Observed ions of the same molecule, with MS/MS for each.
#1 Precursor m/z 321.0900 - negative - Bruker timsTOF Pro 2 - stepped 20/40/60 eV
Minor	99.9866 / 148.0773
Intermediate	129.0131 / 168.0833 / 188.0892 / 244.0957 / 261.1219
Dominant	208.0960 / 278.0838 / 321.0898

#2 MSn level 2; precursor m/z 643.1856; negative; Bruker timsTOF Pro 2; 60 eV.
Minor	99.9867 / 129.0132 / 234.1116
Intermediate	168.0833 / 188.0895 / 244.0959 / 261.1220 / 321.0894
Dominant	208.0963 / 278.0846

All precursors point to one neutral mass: 322.0973 from 321.0900 as [M-H]-; 322.0964 from 643.1856 as [2M-H]-.
Question: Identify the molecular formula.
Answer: C13H17F3N2O2S
Question: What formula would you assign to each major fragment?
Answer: from the [M-H]- precursor, 208.0960 C9H13F3NO-; 188.0892 C9H12F2NO-; 168.0833 C9H11FNO-; 129.0131 C4H5N2OS-; 99.9866 C3H2NOS-
Question: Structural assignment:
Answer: O=C(CC1CCC(C(F)(F)F)CC1)NCc1csc(=O)[nH]1
